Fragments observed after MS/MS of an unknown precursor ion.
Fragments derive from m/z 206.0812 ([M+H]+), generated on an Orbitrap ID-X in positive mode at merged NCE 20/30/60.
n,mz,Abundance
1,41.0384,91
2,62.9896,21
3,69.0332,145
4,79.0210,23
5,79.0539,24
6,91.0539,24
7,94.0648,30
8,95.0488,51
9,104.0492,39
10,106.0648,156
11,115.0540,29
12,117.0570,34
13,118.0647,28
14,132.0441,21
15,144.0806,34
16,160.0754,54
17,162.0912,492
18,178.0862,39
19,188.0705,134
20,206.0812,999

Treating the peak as [M+H]+ leaves a neutral of 206.0812 - 1.0073 = 205.0739 Da.
Formula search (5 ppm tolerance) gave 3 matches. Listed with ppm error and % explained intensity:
C11H11NO3 +0.1 ppm, 97%
C9H13F2NS +1.2 ppm, 22%
C6H12ClN5O +4.3 ppm, 25%
For C11H11NO3, m/z 162.0912 corresponds to C10H12NO+; C6H12ClN5O offers no such fragment.
best_formula=C11H11NO3 ppm_error=+0.1 rdbe=7
Which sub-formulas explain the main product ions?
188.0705 C11H10NO2+, loss of water (H2O)
162.0912 C10H12NO+, loss of carbon dioxide (CO2)
106.0648 C7H8N+, loss of C4H4O3
69.0332 C4H5O+, loss of C7H7NO2
41.0384 C3H5+, loss of C8H7NO3
Fragment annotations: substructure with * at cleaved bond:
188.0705 *C(=O)c1ccc(N2CCCC2=O)cc1
162.0912 *c1ccc(N2CCCC2=O)cc1
69.0332 *CCCC(*)=O
Output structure O=C(O)c1ccc(N2CCCC2=O)cc1, formula C11H11NO3.
